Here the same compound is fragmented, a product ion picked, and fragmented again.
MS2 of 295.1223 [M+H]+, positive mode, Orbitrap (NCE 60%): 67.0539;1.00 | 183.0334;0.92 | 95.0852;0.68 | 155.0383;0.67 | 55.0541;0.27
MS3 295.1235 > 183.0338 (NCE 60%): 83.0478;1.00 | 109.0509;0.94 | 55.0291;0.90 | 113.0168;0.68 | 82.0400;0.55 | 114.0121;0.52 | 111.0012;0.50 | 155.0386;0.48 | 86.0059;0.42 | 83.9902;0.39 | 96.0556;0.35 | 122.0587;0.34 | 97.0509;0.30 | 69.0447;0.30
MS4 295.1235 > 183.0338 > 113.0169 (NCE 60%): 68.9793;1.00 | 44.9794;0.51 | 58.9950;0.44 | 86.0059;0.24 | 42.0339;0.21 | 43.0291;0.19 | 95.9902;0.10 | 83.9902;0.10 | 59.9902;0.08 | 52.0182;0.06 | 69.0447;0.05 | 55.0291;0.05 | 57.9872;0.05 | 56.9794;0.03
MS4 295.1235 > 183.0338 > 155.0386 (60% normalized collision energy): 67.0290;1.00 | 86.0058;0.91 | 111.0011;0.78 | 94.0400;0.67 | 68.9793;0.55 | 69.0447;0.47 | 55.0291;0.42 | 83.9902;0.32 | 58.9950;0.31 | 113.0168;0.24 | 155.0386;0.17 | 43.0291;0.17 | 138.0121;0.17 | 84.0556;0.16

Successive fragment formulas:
C13H19N4O2S+ -(C7H12O)-> C6H7N4OS+ -(CO)-> C5H7N4S+
{"formula": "C13H18N4O2S", "smiles": "CC1CC(Nc2ncc3c(n2)SCC(=O)N3)CCC1O"}
